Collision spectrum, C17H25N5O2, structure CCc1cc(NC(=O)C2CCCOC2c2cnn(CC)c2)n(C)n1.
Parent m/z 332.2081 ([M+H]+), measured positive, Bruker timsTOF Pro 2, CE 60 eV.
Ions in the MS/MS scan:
124.0507 = 100 C5H6N3O+
152.0823 = 86 C7H10N3O+
137.0594 = 13
96.0557 = 13 C4H6N3+
122.0354 = 7 C5H4N3O+
81.0447 = 6 C4H5N2+
83.0241 = 4
136.0509 = 3 C6H6N3O+
109.0765 = 2 C6H9N2+
